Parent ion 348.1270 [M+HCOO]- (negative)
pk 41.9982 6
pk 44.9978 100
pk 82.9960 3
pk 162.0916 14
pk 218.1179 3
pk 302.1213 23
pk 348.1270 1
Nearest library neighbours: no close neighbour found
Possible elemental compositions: C17H21NO2S (-1.7 ppm), C12H21F4NOS (+2.6 ppm), C10H18FN7OS (+3.4 ppm), C10H21N7S2 (-3.9 ppm); 16 CHNOPSFCl formulas within 5 ppm
Determine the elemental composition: C17H21NO2S
Report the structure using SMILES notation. CCC(C(=O)NCCC(O)c1cccs1)c1ccccc1
Instrument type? Orbitrap ID-X
CE: stepped or merged NCE 15/20/60
